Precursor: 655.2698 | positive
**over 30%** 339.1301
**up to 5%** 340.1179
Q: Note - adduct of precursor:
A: [2M+Na]+
Q: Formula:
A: C15H19F3N2O2
Q: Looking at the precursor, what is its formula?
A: C30H38F6N4NaO4+
Q: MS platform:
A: Bruker timsTOF Pro 2
Q: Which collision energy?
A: 20 eV
Q: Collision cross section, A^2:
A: 230.9
